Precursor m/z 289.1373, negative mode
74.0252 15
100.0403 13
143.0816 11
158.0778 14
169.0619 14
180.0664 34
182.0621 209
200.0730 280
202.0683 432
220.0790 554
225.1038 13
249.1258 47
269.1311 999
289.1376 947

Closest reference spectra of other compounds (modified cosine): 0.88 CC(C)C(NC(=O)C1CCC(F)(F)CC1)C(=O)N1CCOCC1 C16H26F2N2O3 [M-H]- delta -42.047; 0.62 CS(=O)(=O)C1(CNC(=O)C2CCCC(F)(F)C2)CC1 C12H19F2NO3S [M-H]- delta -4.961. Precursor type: [M-H]-. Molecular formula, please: C13H20F2N2O3. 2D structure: O=C(NCC(=O)N1CCOCC1)C1CCC(F)(F)CC1. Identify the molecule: 4,4-difluoro-N-[2-(morpholin-4-yl)-2-oxoethyl]cyclohexane-1-carboxamide. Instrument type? Bruker timsTOF Pro 2. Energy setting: 20 eV. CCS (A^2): 165.1.
